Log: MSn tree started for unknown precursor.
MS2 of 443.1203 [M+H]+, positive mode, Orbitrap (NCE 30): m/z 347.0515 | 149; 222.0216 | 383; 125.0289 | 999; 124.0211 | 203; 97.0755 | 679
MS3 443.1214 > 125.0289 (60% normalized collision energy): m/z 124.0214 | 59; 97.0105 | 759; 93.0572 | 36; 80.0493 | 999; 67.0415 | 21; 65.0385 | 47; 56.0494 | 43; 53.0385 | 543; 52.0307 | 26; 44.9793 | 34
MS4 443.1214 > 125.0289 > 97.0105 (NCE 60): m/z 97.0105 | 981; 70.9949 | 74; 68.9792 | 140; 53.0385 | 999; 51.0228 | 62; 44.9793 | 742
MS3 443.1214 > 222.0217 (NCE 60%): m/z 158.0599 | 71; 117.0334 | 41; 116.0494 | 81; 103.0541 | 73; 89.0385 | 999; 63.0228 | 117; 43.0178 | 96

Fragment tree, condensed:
C21H23N4O3S2+ -(C15H16N3O3S)-> C6H7NS+ -(CH2N)-> C5H5S+
C21H23N4O3S2+ -(C11H15N3S)-> C10H8NO3S+
MolecularFormula: C21H22N4O3S2
Structure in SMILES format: Cc1cc(C)n(C(CNS(=O)(=O)c2ccc(-c3coc(C)n3)cc2)c2cccs2)n1
